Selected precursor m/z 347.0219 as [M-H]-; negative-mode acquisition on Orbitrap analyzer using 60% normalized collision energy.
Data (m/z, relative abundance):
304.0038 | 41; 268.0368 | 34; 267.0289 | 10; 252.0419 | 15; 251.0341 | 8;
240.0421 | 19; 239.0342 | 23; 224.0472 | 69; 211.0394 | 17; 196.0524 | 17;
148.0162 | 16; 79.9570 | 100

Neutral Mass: 348.0304
Precursor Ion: C16H11O7S-
Fragments: 304.0038 C14H8O6S-; 252.0419 C15H8O4-; 251.0341 C15H7O4-; 224.0472 C14H8O3-; 79.9570 O3S-
Diagnostic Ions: 79.9570 = SO3 radical anion
Formula: C16H12O7S
Smiles: COc1ccc(-c2coc3cc(O)ccc3c2=O)cc1S(=O)(=O)O
